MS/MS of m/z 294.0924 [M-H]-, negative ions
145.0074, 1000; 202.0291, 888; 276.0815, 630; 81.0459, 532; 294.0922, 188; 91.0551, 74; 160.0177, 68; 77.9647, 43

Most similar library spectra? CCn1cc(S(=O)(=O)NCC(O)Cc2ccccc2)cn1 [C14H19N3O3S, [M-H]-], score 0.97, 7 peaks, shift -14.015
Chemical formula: C13H17N3O3S
Propose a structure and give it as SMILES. Cn1cc(S(=O)(=O)NCC(O)Cc2ccccc2)cn1
Identity: N-(2-hydroxy-3-phenylpropyl)-1-methyl-1H-pyrazole-4-sulfonamide
MS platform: Bruker timsTOF Pro 2
Collision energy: stepped 20/40/60 eV
Collision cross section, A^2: 170.9
